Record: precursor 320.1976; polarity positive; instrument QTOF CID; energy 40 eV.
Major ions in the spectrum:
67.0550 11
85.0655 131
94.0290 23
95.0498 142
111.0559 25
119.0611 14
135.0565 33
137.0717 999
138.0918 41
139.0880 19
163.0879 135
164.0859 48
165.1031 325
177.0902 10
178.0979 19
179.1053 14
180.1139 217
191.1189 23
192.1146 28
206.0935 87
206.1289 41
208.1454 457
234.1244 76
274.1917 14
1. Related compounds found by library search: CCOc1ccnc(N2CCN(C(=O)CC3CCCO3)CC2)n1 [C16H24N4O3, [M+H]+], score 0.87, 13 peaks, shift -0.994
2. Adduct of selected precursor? [M+H]+
3. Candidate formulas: C17H25N3O3 (+2.3 ppm), C15H30NO4P (-2.9 ppm), C14H29N3O3S (-8.3 ppm); 17 CHNOPSFCl formulas within 10 ppm
4. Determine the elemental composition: C17H25N3O3
5. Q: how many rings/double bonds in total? 7
6. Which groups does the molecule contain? amide; alcohol; pyridine; piperazine
7. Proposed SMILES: CCOc1cccc(N2CCN(C(=O)C3(O)CCCC3)CC2)n1
